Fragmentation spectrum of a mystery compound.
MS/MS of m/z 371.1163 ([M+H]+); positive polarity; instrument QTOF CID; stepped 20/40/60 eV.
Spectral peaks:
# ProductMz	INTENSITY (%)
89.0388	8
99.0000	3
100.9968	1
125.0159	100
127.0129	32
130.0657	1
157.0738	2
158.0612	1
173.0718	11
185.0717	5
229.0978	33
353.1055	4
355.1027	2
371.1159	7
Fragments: 229.0978 C13H13N2O2+; 173.0718 C10H9N2O+; 125.0159 C7H6Cl+
Diagnostic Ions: 125.0159 = chlorobenzyl
Formula: C20H19ClN2O3
Groups: alcohol; benzene ring; aryl chloride
Smiles: O=c1ccc(-c2ccccc2)nn1CC(O)COCc1ccccc1Cl
